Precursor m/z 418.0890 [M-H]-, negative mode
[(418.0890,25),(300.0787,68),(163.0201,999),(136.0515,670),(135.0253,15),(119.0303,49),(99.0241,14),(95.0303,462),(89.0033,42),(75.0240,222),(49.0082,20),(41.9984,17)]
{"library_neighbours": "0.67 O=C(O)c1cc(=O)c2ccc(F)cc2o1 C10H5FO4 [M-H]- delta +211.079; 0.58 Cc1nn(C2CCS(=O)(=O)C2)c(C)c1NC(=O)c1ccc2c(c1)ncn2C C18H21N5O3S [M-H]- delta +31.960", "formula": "C19H18FN3O5S", "precursor_ion": "C19H17FN3O5S-", "fragments": "300.0787 C15H11FN3O3-, 163.0201 C9H4FO2-, 136.0515 C6H6N3O-", "smiles": "C1C(n2nc(C)c(NC(=O)c3cc(=O)c4ccc(F)cc4o3)c2C)CCS1(=O)=O", "instrument": "Orbitrap ID-X, MSn scans merged into one pseudo-MS2", "collision_energy": "NCE 20/30/40/60 merged"}
